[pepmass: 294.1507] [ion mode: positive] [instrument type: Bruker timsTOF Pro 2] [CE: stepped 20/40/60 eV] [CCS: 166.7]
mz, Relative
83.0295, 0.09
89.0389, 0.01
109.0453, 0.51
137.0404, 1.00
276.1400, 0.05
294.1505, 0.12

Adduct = [M+H]+
Formula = C16H20FNO3
Precursor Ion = C16H21FNO3+
Smiles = Cc1cc(F)cc(C(=O)N2CCCC(CCC(=O)O)C2)c1
